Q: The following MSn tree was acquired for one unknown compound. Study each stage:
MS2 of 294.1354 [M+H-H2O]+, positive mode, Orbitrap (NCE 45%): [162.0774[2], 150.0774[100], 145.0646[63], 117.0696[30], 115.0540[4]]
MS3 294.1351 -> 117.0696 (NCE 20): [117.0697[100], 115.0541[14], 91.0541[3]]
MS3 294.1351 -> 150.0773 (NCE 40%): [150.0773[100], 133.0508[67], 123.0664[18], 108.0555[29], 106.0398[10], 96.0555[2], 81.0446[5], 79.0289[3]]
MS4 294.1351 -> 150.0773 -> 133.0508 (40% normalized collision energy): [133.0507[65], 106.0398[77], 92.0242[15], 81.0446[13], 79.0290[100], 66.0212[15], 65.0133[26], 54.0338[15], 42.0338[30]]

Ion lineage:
C16H16N5O+ -(C7H7N5O)-> C9H9+
C16H16N5O+ -(C10H8O)-> C6H8N5+ -(H3N)-> C6H5N4+
Q: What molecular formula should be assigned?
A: C16H17N5O2
Q: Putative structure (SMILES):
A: Cn1cnc2c(NCC3(O)CCOc4ccccc43)ncnc21
